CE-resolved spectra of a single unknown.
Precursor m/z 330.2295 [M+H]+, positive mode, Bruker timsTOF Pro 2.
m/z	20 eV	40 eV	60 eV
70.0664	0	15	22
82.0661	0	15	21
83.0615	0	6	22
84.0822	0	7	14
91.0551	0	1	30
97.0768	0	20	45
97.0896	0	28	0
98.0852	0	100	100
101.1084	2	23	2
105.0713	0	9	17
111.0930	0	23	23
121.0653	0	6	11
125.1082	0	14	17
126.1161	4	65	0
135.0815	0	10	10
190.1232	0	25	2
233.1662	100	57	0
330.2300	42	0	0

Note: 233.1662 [C14H21N2O+] is the top peak at low CE, replaced by 98.0852 [C5H10N2+] once the energy is high.
{"fragments": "233.1662 C14H21N2O+; 190.1232 C12H16NO+; 135.0815 C9H11O+; 126.1161 C7H14N2+; 125.1082 C7H13N2+; 121.0653 C8H9O+; 111.0930 C6H11N2+; 105.0713 C8H9+", "formula": "C18H27N5O", "smiles": "c1ccc(OCCN2CCN(Cc3nnc(C)n3C)CC2)c(C)c1"}
